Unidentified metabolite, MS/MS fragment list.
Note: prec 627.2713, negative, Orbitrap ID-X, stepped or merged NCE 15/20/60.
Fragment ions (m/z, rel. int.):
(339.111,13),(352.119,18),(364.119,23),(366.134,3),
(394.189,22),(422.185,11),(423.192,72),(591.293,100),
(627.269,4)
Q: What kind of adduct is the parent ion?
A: [M+Cl]-
Q: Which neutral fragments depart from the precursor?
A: ClH (hydrogen chloride) to 591.293
Q: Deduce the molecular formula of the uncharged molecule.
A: C32H36N10O2
Q: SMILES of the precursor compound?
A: CN1CCN(c2ccc3nc(-c4ccc5nc(-c6cccc(OCCCC(=O)NCCCN=[N+]=[N-])c6)[nH]c5c4)[nH]c3c2)CC1
Q: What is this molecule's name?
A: Targapremir-210
